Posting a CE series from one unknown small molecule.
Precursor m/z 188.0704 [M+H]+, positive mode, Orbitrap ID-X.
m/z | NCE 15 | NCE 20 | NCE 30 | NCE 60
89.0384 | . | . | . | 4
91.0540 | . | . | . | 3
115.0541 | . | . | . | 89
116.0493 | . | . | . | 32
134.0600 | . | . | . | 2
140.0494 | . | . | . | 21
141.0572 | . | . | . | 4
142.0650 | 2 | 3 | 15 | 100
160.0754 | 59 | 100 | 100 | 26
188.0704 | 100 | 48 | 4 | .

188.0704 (C11H10NO2+) dominates at low energy and 142.0650 (C10H8N+) at high energy.
1. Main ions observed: 160.0754 C10H10NO+; 142.0650 C10H8N+; 140.0494 C10H6N+
2. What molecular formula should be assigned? C11H9NO2
3. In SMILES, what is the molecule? Cc1ccc2nc(C(=O)O)ccc2c1
